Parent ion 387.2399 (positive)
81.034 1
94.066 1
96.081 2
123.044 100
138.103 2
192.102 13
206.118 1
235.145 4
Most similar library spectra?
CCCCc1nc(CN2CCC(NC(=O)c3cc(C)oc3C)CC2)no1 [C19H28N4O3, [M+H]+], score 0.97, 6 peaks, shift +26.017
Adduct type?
[M+H]+
Formula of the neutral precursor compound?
C21H30N4O3
Index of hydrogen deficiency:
9
2D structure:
Cc1cc(C(=O)NC2CCN(Cc3noc(C4CCCCC4)n3)CC2)c(C)o1
Instrument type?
Bruker timsTOF Pro 2
CE:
40 eV
CCS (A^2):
204.1
